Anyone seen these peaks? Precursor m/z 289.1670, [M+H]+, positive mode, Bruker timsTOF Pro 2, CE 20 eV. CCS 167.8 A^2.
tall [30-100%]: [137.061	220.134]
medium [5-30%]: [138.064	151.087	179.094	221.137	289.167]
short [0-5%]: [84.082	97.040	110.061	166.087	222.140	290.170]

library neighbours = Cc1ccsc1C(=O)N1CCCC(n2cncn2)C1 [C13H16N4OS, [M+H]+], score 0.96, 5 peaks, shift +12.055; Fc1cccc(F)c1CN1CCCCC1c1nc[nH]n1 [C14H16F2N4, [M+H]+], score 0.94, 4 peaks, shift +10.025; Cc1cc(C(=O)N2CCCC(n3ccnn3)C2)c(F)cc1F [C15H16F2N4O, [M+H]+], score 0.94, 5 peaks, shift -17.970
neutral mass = 288.1586
candidate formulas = C13H25N2O3P (-1.9 ppm), C7H22ClFN8O (+2.8 ppm), C15H20N4O2 (+3.8 ppm), C9H22F2N4O4 (-4.1 ppm); 17 CHNOPSFCl formulas within 10 ppm
formula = C15H20N4O2
fragments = 220.134 C13H18NO2+; 179.094 C8H11N4O+; 137.061 C8H9O2+
smiles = C1CN(C(=O)c2cc(C)c(CC)o2)CCC1n1ccnn1
